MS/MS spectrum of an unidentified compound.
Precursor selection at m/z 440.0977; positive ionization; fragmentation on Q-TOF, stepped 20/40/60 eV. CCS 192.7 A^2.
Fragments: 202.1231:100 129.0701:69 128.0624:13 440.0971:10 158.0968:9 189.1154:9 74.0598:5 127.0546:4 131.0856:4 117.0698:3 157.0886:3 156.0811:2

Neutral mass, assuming [M+H]+: 440.0977 - 1.0073 = 439.0904 Da.
The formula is C22H22BrN3O2 (+2.0 ppm, RDBE 13).
With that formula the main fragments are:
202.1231 C13H16NO+, loss of C9H7BrN2O
189.1154 C12H15NO+, loss of C10H8BrN2O
158.0968 C11H12N+, loss of C11H11BrN2O2
129.0701 C10H9+, loss of C12H14BrN3O2
128.0624 C10H8+, loss of C12H15BrN3O2
127.0546 C10H7+, loss of C12H16BrN3O2
74.0598 C3H8NO+, loss of C19H15BrN2O
Substructures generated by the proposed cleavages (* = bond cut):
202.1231 *CN1CCOC2(CCc3ccccc32)C1
189.1154 *N1CCOC2(CCc3ccccc32)C1
129.0701 *CC1(*)CCc2ccccc21
128.0624 *CC1(*)CCc2ccccc21
Answer: C22H22BrN3O2, c1(Br)cccc(Cc2noc(CN3CCOC4(CCc5ccccc54)C3)n2)c1
